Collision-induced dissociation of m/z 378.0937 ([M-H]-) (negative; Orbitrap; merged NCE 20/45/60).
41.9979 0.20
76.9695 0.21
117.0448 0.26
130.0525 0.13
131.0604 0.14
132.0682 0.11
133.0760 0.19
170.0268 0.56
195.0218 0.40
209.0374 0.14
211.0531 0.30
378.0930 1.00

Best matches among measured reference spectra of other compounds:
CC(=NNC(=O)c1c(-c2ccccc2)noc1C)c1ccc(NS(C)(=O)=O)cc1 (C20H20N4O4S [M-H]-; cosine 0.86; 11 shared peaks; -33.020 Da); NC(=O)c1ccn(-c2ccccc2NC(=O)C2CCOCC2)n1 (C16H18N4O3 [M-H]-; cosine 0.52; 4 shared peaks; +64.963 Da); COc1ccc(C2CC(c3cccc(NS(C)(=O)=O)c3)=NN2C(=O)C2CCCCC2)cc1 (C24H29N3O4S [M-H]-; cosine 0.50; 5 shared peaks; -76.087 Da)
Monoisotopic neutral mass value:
379.1024
Provide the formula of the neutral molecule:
C17H21N3O3S2
Structure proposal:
CCCc1cc(C(=O)NN=C(C)c2ccc(NS(C)(=O)=O)cc2)cs1
Known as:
N-(4-{N-[(5-propyl-3-thienyl)carbonyl]ethanehydrazonoyl}phenyl)methanesulfonamide
